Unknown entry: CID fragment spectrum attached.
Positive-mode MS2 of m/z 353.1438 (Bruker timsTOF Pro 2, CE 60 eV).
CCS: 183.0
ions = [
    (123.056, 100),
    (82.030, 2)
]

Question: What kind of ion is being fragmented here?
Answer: [M+H]+
Question: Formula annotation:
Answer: C19H20N4OS
Question: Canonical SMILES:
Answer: Cc1c(C(=O)Nc2ccccc2N2CCc3sccc3C2)cnn1C
